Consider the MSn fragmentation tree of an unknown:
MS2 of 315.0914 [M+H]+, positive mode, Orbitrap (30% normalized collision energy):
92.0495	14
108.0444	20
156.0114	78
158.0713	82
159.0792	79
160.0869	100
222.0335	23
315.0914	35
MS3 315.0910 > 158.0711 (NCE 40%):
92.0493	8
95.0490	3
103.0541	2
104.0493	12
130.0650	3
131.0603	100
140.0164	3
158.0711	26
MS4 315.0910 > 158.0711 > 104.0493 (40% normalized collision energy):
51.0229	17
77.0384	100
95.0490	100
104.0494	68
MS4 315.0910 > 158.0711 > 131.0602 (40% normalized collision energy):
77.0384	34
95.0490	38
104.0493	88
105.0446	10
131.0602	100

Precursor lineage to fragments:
C15H15N4O2S+ -(C6H7NO2S)-> C9H8N3+ -(C2H2N2)-> C7H6N+
C15H15N4O2S+ -(C6H7NO2S)-> C9H8N3+ -(CHN)-> C8H7N2+
Question: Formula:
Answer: C15H14N4O2S
Question: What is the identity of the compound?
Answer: sulfaphenazole
Question: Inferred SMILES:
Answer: Nc1ccc(S(=O)(=O)Nc2ccnn2-c2ccccc2)cc1
